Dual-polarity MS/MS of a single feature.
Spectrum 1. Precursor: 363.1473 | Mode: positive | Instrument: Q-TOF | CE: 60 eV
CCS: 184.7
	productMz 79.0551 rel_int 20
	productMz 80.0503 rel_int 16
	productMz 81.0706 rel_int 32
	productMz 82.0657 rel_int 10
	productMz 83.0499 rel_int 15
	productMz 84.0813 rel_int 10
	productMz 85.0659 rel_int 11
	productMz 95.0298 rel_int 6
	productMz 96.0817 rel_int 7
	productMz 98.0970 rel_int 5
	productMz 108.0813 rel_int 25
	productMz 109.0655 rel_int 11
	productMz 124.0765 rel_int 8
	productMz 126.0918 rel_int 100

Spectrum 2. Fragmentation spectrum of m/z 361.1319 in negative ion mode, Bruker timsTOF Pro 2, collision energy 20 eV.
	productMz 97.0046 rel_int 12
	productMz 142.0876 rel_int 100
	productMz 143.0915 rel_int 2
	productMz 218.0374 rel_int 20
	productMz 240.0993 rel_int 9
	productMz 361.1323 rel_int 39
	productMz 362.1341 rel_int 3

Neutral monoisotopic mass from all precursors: 362.1400 from 363.1473 as [M+H]+; 362.1392 from 361.1319 as [M-H]-.
formula	C17H19FN4O4
fragments	from the [M+H]+ precursor, 126.0918 C7H12NO+; 108.0813 C7H10N+; 85.0659 C5H9O+; 83.0499 C5H7O+; 81.0706 C6H9+
smiles	O=C(O)CC1CCCN(C(=O)NCc2nc(-c3cccc(F)c3)no2)C1
